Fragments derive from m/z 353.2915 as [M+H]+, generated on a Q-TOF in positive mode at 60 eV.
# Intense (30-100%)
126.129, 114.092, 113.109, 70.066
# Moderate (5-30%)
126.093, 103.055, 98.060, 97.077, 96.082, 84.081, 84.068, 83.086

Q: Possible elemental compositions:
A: C19H36N4O2 (+1.1 ppm), C14H37ClN8 (+3.6 ppm), C12H33FN10O (+5.5 ppm), C17H35F3N4 (+8.1 ppm); 8 CHNOPSFCl formulas within 10 ppm
Q: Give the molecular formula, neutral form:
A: C19H36N4O2
Q: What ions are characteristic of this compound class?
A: 70.066 = pyrrolinium (proline/pyrrolidine immonium)
Q: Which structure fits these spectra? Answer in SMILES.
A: CC1CCC(C)N1CCN1CCN(C(=O)CNCC2CCCO2)CC1
